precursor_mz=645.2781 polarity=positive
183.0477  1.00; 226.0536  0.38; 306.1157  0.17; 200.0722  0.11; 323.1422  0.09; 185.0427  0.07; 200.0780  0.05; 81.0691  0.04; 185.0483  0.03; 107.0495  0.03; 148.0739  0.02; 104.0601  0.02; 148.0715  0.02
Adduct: [2M+H]+
Neutral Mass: 322.1351
Formula: C16H22N2O3S
Precursor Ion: C32H45N4O6S2+
Fragments: 323.1422 C16H23N2O3S+, 306.1157 C16H20NO3S+, 226.0536 C10H12NO3S+, 183.0477 C9H11O2S+, 81.0691 C6H9+
Groups: amide, sulfone, primary amine, benzene ring
Smiles: CS(=O)(=O)c1ccccc1CCNC(=O)C1CC(N)C2CC12
Name: rac-(1R,2R,4S,5S)-4-amino-N-[2-(2-methanesulfonylphenyl)ethyl]bicyclo[3.1.0]hexane-2-carboxamide
Instrument: Bruker timsTOF Pro 2
Collision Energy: 60 eV
Ccs: 252.4
